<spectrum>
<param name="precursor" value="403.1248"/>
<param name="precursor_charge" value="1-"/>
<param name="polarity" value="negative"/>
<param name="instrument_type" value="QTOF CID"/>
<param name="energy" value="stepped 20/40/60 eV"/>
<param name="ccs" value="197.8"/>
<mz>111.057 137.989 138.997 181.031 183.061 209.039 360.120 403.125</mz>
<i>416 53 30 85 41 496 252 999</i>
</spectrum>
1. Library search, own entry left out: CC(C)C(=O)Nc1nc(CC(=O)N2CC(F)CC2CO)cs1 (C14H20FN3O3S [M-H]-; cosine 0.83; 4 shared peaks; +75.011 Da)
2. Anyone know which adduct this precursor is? [M-H]-
3. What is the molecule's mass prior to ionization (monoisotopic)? 404.1318
4. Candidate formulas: C19H21FN4O3S (+0.6 ppm), C12H26Cl2N6O5 (-5.2 ppm), C22H23F2O3P (-7.9 ppm), C16H22F6N2OS (-9.0 ppm), C19H22Cl2N6 (+9.3 ppm); 169 CHNOPSFCl formulas within 10 ppm
5. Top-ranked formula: C19H21FN4O3S
6. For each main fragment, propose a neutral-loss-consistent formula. 360.120 C18H19FN3O2S-; 137.989 C5H2N2OS-; 111.057 C5H7N2O-
7. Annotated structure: CC(C)C(=O)Nc1nc(CC(=O)N2CCNC(=O)C2c2ccccc2F)cs1
